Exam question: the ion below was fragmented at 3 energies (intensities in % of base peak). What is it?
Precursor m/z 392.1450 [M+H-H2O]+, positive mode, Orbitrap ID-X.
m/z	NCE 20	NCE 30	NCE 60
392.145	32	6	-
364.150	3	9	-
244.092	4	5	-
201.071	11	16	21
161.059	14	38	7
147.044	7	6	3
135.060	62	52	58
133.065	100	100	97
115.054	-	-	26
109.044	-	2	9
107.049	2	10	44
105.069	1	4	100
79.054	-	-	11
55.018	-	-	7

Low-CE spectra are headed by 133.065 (C9H9O+); high-CE spectra are headed by 105.069 (C8H9+).
FRAGMENTS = 201.071 C13H10FO+, 161.059 C10H9O2+, 135.060 C9H8F+, 133.065 C9H9O+, 115.054 C9H7+, 107.049 C7H7O+, 105.069 C8H9+, 79.054 C6H7+
FORMULA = C24H21F2NO3
SMILES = O=C1C(CCC(O)c2ccc(F)cc2)C(c2ccc(O)cc2)N1c1ccc(F)cc1
NAME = 1-(4-Fluorophenyl)-3-(3-(4-fluorophenyl)-3-hydroxypropyl)-4-(4-hydroxyphenyl)azetidin-2-one
